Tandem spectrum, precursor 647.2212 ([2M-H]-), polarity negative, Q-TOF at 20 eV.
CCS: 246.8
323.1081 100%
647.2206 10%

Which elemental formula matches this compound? C15H20N2O4S
